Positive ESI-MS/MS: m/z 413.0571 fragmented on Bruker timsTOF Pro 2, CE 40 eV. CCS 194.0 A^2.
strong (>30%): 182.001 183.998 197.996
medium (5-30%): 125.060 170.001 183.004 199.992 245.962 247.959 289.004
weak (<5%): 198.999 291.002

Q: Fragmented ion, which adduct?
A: [M+H]+
Q: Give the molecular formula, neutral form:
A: C17H17ClN2O6S
Q: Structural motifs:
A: lactam; sulfonamide; benzene ring; morpholine; furan; aryl chloride
Q: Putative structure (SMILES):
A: Cc1ccc(C2COCCN2S(=O)(=O)c2cc3c(cc2Cl)NC(=O)CO3)o1
